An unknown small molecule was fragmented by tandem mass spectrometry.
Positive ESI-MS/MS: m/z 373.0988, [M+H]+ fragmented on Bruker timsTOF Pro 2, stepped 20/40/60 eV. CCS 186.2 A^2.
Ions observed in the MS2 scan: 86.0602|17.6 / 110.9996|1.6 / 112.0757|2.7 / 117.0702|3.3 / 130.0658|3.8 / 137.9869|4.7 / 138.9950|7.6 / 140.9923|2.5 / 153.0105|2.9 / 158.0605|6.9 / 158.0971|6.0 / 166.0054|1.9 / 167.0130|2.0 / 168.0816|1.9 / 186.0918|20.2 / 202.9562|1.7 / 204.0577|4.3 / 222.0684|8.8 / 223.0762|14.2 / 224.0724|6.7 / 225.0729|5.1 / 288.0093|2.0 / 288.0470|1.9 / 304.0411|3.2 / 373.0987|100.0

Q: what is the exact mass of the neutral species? 372.0911. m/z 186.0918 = C12H12NO+. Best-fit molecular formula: C16H21ClN2O4S. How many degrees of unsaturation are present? 7. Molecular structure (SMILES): O=C(c1cc(S(=O)(=O)N2CCOCC2)ccc1Cl)N1CCCCC1.
